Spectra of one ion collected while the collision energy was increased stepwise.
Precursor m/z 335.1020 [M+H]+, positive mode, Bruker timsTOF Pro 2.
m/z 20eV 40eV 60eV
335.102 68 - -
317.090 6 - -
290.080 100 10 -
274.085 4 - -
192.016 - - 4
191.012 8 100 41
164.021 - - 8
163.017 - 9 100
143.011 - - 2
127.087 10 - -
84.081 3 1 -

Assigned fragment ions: 290.080 C13H12F4NO2+; 191.012 C8H3F4O+; 127.087 C6H11N2O+
Write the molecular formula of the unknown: C14H14F4N2O3
Proposed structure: NC(=O)C1(O)CCCN(C(=O)c2cc(F)cc(C(F)(F)F)c2)C1
